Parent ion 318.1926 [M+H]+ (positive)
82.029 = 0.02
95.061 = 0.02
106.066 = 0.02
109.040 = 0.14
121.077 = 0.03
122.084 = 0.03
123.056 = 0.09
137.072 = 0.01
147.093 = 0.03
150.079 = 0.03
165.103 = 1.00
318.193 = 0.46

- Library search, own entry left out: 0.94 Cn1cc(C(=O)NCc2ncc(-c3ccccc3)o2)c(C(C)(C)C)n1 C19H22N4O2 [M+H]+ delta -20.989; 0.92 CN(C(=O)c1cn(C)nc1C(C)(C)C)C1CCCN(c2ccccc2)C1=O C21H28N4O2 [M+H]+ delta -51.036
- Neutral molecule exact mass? 317.1852
- Which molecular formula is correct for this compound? C16H23N5O2
- What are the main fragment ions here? 165.103 C9H13N2O+; 123.056 C6H7N2O+; 109.040 C5H5N2O+
- Structure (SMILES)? CC(C)(C)c1nn(C)cc1C(=O)N1CCC(c2nc(C)no2)C1
- MS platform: Bruker timsTOF Pro 2
- Energy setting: 20/40/60 eV combined
- Collision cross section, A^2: 178.8
